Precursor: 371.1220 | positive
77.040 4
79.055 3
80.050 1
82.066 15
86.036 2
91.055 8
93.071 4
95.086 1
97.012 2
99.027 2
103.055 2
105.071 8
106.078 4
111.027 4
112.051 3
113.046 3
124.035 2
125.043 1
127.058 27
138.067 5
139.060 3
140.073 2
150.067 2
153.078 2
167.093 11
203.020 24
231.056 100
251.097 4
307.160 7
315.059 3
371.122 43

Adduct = [M+H]+
Formula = C15H22N4O3S2
Fragments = 167.093 C7H11N4O+; 127.058 C7H11S+; 82.066 C5H8N+
Groups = sulfonamide; piperidine; thiophene
Smiles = CC(C)(C)c1ccc(S(=O)(=O)N2CCC(c3nc(=O)[nH][nH]3)CC2)s1
Instrument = Bruker timsTOF Pro 2
Collision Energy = 20/40/60 eV combined
Ccs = 190.9
